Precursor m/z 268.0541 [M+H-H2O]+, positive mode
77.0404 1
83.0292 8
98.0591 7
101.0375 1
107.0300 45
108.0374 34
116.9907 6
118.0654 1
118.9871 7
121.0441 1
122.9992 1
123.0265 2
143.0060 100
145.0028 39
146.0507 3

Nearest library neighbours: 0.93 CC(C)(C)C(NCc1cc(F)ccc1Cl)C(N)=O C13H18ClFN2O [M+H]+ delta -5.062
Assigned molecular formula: C13H13ClFNO3
Identify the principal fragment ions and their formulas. 143.0060 C7H5ClF+; 108.0374 C7H5F+; 107.0300 C7H4F+; 98.0591 C5H8NO+
From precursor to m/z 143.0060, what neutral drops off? C6H7NO2
In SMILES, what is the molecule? O=C(Cc1ccc(F)cc1Cl)NC1CC(C(=O)O)C1
Which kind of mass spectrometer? Bruker timsTOF Pro 2
Which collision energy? 60 eV
Collision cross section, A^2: 153.5
